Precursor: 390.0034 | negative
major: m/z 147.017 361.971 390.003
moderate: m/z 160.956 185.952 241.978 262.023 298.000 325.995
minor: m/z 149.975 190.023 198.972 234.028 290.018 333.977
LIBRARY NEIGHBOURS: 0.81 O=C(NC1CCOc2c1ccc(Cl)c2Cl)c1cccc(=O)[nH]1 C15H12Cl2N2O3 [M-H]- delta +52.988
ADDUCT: [M-H]-
FORMULA: C15H10Cl2F3N3O2
FRAGMENTS: 361.971 C13H5Cl2F3N3O2-, 160.956 C6H3Cl2O-, 147.017 C5H2F3N2-
SMILES: O=C(NC1CCOc2c1ccc(Cl)c2Cl)c1cnc(C(F)(F)F)nc1
INSTRUMENT: Bruker timsTOF Pro 2
COLLISION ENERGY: stepped 20/40/60 eV
CCS: 182.3
